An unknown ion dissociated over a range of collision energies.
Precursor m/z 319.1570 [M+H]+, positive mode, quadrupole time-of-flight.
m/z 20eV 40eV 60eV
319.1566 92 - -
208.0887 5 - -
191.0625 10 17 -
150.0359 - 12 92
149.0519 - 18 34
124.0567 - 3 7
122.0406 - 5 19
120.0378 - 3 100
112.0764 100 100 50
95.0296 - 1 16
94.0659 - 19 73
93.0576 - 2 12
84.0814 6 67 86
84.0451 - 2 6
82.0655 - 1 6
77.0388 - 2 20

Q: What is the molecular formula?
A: C16H19FN4O2
Q: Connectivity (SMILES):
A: Cc1nc(C(NC(=O)C2CCNCC2)c2ccccc2F)no1
